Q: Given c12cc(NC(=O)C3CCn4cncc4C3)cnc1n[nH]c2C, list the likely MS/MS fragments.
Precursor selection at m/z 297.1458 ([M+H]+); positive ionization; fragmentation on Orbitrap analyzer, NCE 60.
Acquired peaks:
productMz:67.0543; relInt:6
productMz:77.0387; relInt:6
productMz:81.0448; relInt:39
productMz:94.0653; relInt:51
productMz:95.0493; relInt:17
productMz:104.0497; relInt:34
productMz:119.0607; relInt:13
productMz:121.0764; relInt:100
productMz:147.0671; relInt:9
productMz:149.0828; relInt:9
